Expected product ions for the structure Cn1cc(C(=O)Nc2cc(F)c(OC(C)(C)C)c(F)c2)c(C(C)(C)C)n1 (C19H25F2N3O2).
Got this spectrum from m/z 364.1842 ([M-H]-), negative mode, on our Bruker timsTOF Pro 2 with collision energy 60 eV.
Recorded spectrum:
big peaks (> 30 %):
170.006 143.019 122.005
mid-size peaks (5–30 %):
306.107 292.092 291.084 249.086 94.995 276.060 234.062 154.011 263.101
CCS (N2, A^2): 197.9
